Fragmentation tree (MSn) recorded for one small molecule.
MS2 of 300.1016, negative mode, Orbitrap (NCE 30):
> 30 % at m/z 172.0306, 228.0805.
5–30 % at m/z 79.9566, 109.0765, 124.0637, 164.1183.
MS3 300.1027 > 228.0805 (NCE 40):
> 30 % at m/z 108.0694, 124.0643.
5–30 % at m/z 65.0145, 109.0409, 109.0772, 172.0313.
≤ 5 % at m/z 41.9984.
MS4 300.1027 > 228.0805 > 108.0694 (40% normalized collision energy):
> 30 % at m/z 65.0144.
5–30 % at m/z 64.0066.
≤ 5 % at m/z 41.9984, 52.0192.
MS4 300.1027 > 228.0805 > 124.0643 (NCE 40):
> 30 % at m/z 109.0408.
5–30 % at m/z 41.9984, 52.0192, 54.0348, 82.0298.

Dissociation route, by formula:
C12H18N3O4S- -(C3H4O2)-> C9H14N3O2S- -(C3H6NO2S)-> C6H8N2-
Determine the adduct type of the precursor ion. [M-H]-
Top-ranked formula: C12H19N3O4S
Structure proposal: CC(C)c1ncc(S(=O)(=O)N(CCC(=O)O)C2CC2)[nH]1
Proper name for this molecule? 3-[N-cyclopropyl-2-(propan-2-yl)-1H-imidazole-4-sulfonamido]propanoic acid
